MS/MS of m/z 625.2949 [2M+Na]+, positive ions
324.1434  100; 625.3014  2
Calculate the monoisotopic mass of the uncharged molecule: 301.1539
Which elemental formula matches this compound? C15H19N5O2
For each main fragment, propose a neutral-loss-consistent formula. 324.1434 C15H19N5NaO2+
MS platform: Bruker timsTOF Pro 2
Which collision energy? 20 eV
Collision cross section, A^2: 245.0
